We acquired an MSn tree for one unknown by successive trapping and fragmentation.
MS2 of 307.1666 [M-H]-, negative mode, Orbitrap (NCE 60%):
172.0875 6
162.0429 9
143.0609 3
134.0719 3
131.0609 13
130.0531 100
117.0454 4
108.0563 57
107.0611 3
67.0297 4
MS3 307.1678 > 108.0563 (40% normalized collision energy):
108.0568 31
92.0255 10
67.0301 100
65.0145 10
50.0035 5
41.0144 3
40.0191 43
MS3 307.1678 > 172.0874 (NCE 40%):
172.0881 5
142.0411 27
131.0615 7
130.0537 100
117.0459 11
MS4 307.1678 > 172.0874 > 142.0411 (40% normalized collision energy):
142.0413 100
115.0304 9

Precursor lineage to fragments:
C17H19N6- -(C12H13N3)-> C5H6N3-
C17H19N6- -(C7H9N3)-> C10H10N3- -(C2H6)-> C8H4N3-
1. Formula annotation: C17H20N6
2. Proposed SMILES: Cc1nccc(N2CCN(Cc3nc4ccccc4[nH]3)CC2)n1
